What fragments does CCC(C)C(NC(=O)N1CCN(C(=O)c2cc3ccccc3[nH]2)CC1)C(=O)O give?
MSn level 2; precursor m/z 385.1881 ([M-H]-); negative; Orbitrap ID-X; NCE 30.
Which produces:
| m/z | rel. int. |
|---|---|
| 41.9979 | 16 |
| 113.0598 | 9 |
| 156.0652 | 100 |
| 228.1122 | 11 |
